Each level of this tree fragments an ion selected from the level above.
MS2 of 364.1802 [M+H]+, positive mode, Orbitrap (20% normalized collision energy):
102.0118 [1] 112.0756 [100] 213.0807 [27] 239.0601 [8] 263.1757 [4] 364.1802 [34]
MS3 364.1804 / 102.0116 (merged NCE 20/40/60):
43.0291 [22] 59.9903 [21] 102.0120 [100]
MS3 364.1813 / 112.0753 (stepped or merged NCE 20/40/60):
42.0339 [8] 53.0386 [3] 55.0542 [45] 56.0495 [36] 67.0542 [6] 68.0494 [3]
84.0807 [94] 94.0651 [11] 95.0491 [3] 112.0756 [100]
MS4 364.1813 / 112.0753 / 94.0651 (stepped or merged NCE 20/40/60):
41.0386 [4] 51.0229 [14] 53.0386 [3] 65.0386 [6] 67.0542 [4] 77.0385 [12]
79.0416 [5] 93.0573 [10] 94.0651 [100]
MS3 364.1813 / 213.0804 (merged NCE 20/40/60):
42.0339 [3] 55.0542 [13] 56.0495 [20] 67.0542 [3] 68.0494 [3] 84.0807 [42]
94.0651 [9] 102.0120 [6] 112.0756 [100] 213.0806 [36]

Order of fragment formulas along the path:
C17H26N5O2S+, minus C15H22N2O2 gives C2H4N3S+
C17H26N5O2S+, minus C11H16N4OS gives C6H10NO+, minus H2O gives C6H8N+
C17H26N5O2S+, minus C9H13NO gives C8H13N4OS+
formula: C17H25N5O2S
smiles: O=C(Nc1nncs1)C1CCN(C(=O)NCC2CC3CCC2C3)CC1
